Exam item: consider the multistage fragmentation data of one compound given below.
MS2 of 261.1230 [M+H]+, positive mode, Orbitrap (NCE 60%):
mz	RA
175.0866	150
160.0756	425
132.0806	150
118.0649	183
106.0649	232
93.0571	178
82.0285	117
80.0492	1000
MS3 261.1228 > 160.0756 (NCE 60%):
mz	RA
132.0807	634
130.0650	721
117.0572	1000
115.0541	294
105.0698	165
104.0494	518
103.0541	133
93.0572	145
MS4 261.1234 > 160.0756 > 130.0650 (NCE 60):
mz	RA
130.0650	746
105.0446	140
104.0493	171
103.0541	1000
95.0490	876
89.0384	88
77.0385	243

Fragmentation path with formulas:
C14H17N2O3+ -(C4H7NO2)-> C10H10NO+ -(CH2O)-> C9H8N+
formula	C14H16N2O3
smiles	O=C(O)C1CCC(=O)N(C2CC2)C1c1ccncc1
name	rac-(2R,3R)-1-cyclopropyl-6-oxo-2-(pyridin-4-yl)piperidine-3-carboxylic acid
